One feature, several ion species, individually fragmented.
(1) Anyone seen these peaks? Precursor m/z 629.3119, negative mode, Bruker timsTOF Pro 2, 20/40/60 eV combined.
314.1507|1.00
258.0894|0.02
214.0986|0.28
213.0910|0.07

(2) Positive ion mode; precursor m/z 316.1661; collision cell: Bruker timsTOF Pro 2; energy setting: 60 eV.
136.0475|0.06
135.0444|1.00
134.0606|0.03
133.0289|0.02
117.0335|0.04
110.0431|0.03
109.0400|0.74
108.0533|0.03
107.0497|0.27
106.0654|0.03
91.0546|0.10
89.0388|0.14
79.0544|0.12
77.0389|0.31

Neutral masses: 315.1596 from 629.3119 as [2M-H]-; 315.1588 from 316.1661 as [M+H]+.
Question: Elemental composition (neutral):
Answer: C17H21N3O3
Question: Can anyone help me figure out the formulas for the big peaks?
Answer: from the [2M-H]- precursor, 314.1507 C17H20N3O3-, 214.0986 C12H12N3O-
Question: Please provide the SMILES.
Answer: Cc1cc(C(=O)NCc2cccc(C(=O)O)c2)nn1C(C)(C)C
Question: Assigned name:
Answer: 3-{[(1-tert-butyl-5-methyl-1H-pyrazol-3-yl)formamido]methyl}benzoic acid
